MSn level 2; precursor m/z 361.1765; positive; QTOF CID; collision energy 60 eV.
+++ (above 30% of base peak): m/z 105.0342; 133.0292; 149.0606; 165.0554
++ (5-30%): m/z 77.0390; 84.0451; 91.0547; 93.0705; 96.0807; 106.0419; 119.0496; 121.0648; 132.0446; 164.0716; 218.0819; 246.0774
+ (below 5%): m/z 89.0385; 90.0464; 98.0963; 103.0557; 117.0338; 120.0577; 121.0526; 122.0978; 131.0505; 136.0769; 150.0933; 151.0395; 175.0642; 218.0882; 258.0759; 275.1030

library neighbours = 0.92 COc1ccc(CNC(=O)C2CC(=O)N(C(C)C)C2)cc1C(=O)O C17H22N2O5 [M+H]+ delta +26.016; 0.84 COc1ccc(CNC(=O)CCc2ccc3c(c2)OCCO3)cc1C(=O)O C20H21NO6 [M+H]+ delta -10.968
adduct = [M+H]+
formula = C19H24N2O5
fragments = 165.0554 C9H9O3+, 149.0606 C9H9O2+, 133.0292 C8H5O2+, 106.0419 C7H6O+, 105.0342 C7H5O+, 96.0807 C6H10N+, 91.0547 C7H7+, 77.0390 C6H5+
rdbe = 9
smiles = COc1ccc(CNC(=O)C2CC(=O)N(C3CCCC3)C2)cc1C(=O)O
